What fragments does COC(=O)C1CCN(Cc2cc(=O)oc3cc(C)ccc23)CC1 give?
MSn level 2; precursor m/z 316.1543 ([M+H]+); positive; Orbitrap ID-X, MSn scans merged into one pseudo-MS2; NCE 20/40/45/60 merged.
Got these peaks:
53.0385 = 4 C4H5+
59.0491 = 4 C3H7O+
79.0541 = 4 C6H7+
81.0333 = 3 C5H5O+
82.0649 = 22 C5H8N+
91.0541 = 13
105.0697 = 9
113.0595 = 7 C6H9O2+
115.0541 = 12 C9H7+
117.0697 = 5 C9H9+
119.0854 = 4
129.0697 = 3 C10H9+
142.0862 = 6 C7H12NO2+
145.0646 = 26 C10H9O+
147.0803 = 4 C10H11O+
156.1018 = 6 C8H14NO2+
161.0596 = 19 C10H9O2+
256.1332 = 19 C16H18NO2+
284.1281 = 9 C17H18NO3+
316.1538 = 100 C18H22NO4+
